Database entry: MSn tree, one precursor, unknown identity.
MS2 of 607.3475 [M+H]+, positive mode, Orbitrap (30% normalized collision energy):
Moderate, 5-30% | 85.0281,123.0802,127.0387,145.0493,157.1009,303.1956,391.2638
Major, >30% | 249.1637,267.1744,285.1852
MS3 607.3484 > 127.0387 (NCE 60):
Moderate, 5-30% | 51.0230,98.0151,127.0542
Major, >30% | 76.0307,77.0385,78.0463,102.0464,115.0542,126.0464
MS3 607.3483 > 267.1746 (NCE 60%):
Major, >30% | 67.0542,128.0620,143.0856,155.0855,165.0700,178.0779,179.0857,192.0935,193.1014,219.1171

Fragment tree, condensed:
C33H51O10+ -(C27H44O7)-> C6H7O3+
C33H51O10+ -(C14H28O9)-> C19H23O+
FORMULA: C33H50O10
NAME: (1beta,3beta,9xi,11alpha,14xi)-1,3,11-Trihydroxyfurosta-5,20(22),25-trien-27-yl beta-D-glucopyranoside
SMILES: O(CC(=C)CCC1=C(C)C2C(CC3C4CC=C5CC(O)CC(O)C5(C)C4C(O)CC32C)O1)C1OC(CO)C(O)C(O)C1O
